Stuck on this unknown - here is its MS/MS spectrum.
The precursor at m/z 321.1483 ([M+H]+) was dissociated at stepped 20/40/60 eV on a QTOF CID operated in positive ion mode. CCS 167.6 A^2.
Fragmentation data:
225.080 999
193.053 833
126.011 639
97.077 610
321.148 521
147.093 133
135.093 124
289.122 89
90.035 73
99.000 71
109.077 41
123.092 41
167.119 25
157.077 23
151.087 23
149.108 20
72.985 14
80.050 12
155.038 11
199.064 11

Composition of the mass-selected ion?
C16H22ClN4O+
Calculated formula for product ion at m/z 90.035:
C6H4N+
Neutral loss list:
CH4O (methanol) to 289.122
Determine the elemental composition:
C16H21ClN4O
Canonical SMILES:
COC1CC(c2nc(C)c(C)[nH]2)N(Cc2ccncc2Cl)C1
